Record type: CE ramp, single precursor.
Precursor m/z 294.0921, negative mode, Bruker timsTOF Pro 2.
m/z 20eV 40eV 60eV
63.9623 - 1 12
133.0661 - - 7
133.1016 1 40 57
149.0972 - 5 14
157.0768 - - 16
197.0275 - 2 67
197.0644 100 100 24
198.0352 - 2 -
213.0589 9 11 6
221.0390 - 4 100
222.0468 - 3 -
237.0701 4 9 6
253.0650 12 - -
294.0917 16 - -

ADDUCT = [M-H]-
FORMULA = C13H17N3O3S
SMILES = Cc1nonc1NS(=O)(=O)c1ccc(C(C)(C)C)cc1
